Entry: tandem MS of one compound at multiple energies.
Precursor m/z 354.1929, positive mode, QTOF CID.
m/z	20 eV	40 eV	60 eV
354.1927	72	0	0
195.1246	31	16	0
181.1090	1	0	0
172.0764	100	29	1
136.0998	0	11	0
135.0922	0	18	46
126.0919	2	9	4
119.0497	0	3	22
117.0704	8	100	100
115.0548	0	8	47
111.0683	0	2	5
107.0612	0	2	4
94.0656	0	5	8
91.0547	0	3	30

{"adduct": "[M+H]+", "fragments": "195.1246 C9H15N4O+; 172.0764 C11H10NO+; 136.0998 C8H12N2+; 135.0922 C8H11N2+; 91.0547 C7H7+", "formula": "C19H23N5O2", "smiles": "COC1CN(Cc2ncc(-c3ccc(C)cc3)o2)CC1c1cn(C)nn1"}
